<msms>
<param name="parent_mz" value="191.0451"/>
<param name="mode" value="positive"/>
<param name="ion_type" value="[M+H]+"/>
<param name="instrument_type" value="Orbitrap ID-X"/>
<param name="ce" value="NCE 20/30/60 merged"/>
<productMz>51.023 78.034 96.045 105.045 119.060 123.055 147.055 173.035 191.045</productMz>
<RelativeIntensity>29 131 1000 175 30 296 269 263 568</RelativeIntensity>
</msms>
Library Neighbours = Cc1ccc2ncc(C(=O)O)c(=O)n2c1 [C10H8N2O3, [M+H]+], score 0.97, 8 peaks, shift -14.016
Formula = C9H6N2O3
Smiles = O=C(O)c1cnc2ccccn2c1=O
